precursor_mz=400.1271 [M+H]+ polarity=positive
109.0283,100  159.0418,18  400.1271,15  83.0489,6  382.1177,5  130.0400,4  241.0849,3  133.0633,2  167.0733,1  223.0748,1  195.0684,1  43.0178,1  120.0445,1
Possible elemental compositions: C21H16F3N3O2 (+0.9 ppm), C11H25F3N3O5PS (-1.6 ppm), C11H14F5N9O2 (+1.9 ppm); 77 CHNOPSFCl formulas within 5 ppm. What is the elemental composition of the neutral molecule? C21H16F3N3O2. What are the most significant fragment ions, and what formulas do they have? 382.1177 C21H15F3N3O+; 159.0418 C8H6F3+; 130.0400 C7H4N3+; 109.0283 C6H5O2+; 83.0489 C5H7O+. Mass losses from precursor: H2O (water) to 382.1177. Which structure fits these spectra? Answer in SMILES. Cc1occc1C(=O)Nc1nn(Cc2ccc(C(F)(F)F)cc2)c2ccccc12. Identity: NP-G2-044. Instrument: Orbitrap ID-X. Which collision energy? NCE 20/45/60 merged.
